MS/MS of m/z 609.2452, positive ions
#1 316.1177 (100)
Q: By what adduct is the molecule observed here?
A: [2M+Na]+
Q: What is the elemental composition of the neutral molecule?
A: C16H15N5O
Q: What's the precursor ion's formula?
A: C32H30N10NaO2+
Q: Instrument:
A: Bruker timsTOF Pro 2
Q: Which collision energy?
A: 20 eV
Q: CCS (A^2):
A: 263.7
